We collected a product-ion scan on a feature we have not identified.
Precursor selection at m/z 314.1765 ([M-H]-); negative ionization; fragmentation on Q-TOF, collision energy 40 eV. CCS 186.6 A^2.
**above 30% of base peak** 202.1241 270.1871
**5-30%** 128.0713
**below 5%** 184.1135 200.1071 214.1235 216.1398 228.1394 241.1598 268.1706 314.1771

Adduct [M-H]- -> M = 314.1765 + 1.0073 = 315.1838 Da
Filtering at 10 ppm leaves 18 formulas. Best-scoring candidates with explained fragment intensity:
C19H25NO3 +1.1 ppm, 100%
C9H23F2N7O3 +2.3 ppm, 99%
C13H26N5O2P +4.3 ppm, 99%
C19H25NO3 was retained as the molecular formula: +1.1 ppm, RDBE 8, best fragment agreement.
How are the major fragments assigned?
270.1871 C18H24NO-, loss of carbon dioxide (CO2)
268.1706 C18H22NO-, loss of formic acid (or H2O + CO) (CH2O2)
241.1598 C17H21O-, loss of C2H3NO2
202.1241 C13H16NO-, loss of C6H8O2
128.0713 C6H10NO2-, loss of C13H14O
Answer: 1-(4-phenylcyclohexanecarbonyl)piperidine-3-carboxylic acid; C19H25NO3; O=C(O)C1CCCN(C(=O)C2CCC(c3ccccc3)CC2)C1
